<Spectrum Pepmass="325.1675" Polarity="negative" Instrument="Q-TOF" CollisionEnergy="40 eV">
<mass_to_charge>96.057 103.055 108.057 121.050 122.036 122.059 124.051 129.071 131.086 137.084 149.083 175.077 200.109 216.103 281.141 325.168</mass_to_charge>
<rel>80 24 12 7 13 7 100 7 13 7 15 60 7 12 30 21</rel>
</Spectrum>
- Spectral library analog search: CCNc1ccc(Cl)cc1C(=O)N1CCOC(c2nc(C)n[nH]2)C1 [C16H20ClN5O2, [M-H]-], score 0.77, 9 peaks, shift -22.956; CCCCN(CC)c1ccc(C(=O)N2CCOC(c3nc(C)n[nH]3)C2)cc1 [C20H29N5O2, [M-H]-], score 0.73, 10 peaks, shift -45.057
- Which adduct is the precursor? [M-H]-
- Monoisotopic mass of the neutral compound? 326.1743
- Possible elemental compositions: C18H22N4O2 (+1.5 ppm), C18H30OS2 (+3.0 ppm), C15H28F2O3S (+6.3 ppm), C11H27N4O5P (+8.8 ppm), C15H32ClO3P (-9.1 ppm); 34 CHNOPSFCl formulas within 10 ppm
- Formula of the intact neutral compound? C18H22N4O2
- For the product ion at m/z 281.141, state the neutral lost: C2H4O
- Molecular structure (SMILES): Cc1n[nH]c(C2CN(C(=O)c3ccccc3C3(C)CC3)CCO2)n1
